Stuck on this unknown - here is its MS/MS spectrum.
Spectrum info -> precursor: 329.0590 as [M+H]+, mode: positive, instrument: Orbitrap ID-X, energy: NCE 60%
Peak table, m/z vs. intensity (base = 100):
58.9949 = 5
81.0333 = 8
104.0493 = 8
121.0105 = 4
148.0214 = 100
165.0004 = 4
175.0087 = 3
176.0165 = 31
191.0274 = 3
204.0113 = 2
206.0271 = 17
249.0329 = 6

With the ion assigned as [M+H]+, the free molecule has mass 329.0590 - 1.0073 = 328.0517.
Exam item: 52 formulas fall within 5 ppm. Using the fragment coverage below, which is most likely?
C16H12N2O4S -0.2 ppm, 100%
C11H13ClN6O2S +2.4 ppm, 100%
C10H13N6O3PS +3.0 ppm, 100%
Fragment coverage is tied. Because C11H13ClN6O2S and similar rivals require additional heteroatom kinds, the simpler C16H12N2O4S is chosen (-0.2 ppm; RDBE 12).
Fragment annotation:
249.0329 C11H9N2O3S+, loss of C5H4O
206.0271 C10H8NO2S+, loss of C6H5NO2
176.0165 C9H6NOS+, loss of C7H7NO3
148.0214 C8H6NS+, loss of C8H7NO4
81.0333 C5H5O+, loss of C11H8N2O3S
Here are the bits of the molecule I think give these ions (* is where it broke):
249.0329 *NC(=O)c1cnc(-c2ccc3c(c2)OCO3)s1
206.0271 *c1cnc(-c2ccc3c(c2)OCO3)s1
81.0333 *Cc1ccoc1
What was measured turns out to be O=C(NCc1ccoc1)c1cnc(-c2ccc3c(c2)OCO3)s1, i.e. C16H12N2O4S.
